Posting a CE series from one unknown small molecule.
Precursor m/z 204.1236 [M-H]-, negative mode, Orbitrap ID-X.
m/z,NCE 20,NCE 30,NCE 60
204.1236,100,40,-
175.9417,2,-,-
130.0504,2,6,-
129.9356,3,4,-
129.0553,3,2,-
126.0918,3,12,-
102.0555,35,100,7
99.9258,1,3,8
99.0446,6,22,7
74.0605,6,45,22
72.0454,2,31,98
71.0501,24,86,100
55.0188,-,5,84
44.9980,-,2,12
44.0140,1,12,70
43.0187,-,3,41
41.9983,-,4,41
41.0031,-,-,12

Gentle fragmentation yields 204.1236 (C9H18NO4-) as the main ion, while stronger fragmentation makes 71.0501 (C4H7O-) the main ion.
FRAGMENTS	126.0918 C7H12NO-, 102.0555 C4H8NO2-, 99.0446 C5H7O2-, 74.0605 C3H8NO-, 72.0454 C3H6NO-, 71.0501 C4H7O-, 55.0188 C3H3O-, 44.0140 CH2NO-
FORMULA	C9H19NO4
SMILES	CC(C)(CO)C(O)C(=O)NCCCO
